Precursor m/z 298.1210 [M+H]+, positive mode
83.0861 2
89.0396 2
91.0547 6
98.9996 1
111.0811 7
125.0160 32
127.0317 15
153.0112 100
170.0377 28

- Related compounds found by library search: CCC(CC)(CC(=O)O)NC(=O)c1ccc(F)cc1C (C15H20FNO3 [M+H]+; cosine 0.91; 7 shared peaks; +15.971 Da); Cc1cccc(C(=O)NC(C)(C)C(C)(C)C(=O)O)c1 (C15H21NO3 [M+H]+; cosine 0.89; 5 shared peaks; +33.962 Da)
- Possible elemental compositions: C15H20ClNO3 (+1.9 ppm), C8H17ClFN7O2 (+7.1 ppm), C16H15N3O3 (+8.0 ppm); 31 CHNOPSFCl formulas within 10 ppm
- Deduce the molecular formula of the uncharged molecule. C15H20ClNO3
- Determine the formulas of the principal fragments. 170.0377 C8H9ClNO+; 153.0112 C8H6ClO+; 127.0317 C7H8Cl+; 125.0160 C7H6Cl+; 111.0811 C7H11O+
- Annotation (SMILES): Cc1cccc(C(=O)NC(C)(CC(=O)O)C(C)C)c1Cl
- Name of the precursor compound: 3-[(2-chloro-3-methylphenyl)formamido]-3,4-dimethylpentanoic acid
- Instrument: Bruker timsTOF Pro 2
- Which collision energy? 40 eV
- CCS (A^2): 164.6
